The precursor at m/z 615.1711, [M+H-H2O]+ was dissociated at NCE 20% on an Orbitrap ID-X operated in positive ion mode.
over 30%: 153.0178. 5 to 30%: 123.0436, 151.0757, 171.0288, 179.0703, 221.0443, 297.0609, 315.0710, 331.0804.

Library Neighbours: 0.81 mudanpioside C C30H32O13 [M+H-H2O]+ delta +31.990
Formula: C30H32O15
Class: Lipids and lipid-like molecules > Prenol lipids
Np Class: Terpenoids / Monoterpenoids / Pinane monoterpenoids
Groups: ester, phenol, alcohol, glycoside, benzene ring
Smiles: CC12CC3(O)OC(O1)C1(COC(=O)c4ccccc4)C3CC21OC1OC(COC(=O)c2cc(O)c(O)c(O)c2)C(O)C(O)C1O
Name: galloylpaeoniflorin
Reported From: Paeonia lactiflora, Paeonia suffruticosa, Paeonia veitchii, Paeonia tenuifolia and others
